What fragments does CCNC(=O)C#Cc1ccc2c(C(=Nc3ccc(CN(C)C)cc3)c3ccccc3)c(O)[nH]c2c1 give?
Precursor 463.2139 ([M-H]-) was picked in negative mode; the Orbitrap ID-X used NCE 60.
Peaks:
216.081 27
244.076 8 C17H10NO-
287.117 10
315.112 8 C20H15N2O2-
347.117 15 C24H15N2O-
348.125 100 C24H16N2O-
362.140 14 C25H18N2O-
375.148 21 C26H19N2O-
418.154 23 C27H20N3O2-
